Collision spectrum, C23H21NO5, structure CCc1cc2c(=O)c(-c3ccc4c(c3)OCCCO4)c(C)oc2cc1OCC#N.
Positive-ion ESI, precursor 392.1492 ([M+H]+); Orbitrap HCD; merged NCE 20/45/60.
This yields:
392.149:100;352.130:61;351.123:88;339.086:4;324.099:15;323.092:4;
296.105:12;163.039:2
